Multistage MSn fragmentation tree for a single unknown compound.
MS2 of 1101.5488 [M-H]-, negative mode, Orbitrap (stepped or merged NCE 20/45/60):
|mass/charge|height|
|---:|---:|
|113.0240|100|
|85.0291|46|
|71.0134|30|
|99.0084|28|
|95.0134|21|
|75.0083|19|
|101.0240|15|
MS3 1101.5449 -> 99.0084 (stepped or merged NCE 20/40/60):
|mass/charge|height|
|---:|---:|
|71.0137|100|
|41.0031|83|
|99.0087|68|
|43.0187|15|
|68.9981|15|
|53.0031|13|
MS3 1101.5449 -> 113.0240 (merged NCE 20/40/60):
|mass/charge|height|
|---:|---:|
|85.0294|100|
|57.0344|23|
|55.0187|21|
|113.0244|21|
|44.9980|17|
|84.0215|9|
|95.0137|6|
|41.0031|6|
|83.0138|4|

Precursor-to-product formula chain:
C54H85O23- -(C50H82O20)-> C4H3O3-
C54H85O23- -(C49H80O20)-> C5H5O3-
{"formula": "C54H86O23", "class": "Terpene glycosides", "smiles": "CC1OC(OC2C(C(=O)O)OC(OC3CCC4(C)C(CCC5(C)C4CC=C4C6CC(C)(C)CCC6(C(=O)OC6OC(CO)C(O)C(O)C6O)CCC45C)C3(C)C)C(OC3OC(CO)C(O)C(O)C3O)C2O)C(O)C(O)C1O", "reported_from": "Schefflera arboricola"}
